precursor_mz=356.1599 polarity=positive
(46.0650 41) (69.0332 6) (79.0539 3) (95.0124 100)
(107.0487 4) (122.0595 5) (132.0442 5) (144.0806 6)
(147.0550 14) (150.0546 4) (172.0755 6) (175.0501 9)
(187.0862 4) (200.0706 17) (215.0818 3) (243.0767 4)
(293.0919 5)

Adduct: [M+NH4]+
Candidate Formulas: C17H20F2N2OS (-1.1 ppm), C19H18N2O4 (-1.7 ppm), C20H19FN2S (+2.3 ppm), C12H18N8O2S (-3.8 ppm), C9H19ClF4N6O (+4.7 ppm); 34 CHNOPSFCl formulas within 5 ppm
Formula: C19H18N2O4
Fragments: 200.0706 C12H10NO2+; 95.0124 C5H3O2+; 46.0650 C2H8N+
Smiles: CN1C(=O)c2ccccc2Oc2ccc(C(=O)N3CCOCC3)cc21
Instrument: Orbitrap ID-X
Collision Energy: NCE 60%
